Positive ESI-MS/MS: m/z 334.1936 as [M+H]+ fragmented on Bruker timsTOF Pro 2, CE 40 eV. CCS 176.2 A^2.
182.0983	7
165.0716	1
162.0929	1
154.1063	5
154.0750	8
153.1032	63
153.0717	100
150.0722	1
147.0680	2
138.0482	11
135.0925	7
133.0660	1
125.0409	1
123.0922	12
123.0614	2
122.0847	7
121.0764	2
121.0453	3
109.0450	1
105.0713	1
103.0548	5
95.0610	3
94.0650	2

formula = C18H24FN3O2
rdbe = 8
smiles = COc1ccc(CCNCC2CCOC2c2ccnn2C)cc1F
